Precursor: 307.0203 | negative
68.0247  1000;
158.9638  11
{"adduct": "[M-H]-", "neutral_mass": "308.0273", "formula": "C12H13BrN4O", "name": "N-(4-bromophenyl)-3-(1H-1,2,4-triazol-1-yl)butanamide", "smiles": "CC(CC(=O)Nc1ccc(Br)cc1)n1cncn1", "instrument": "Orbitrap ID-X", "collision_energy": "60% (normalized)"}
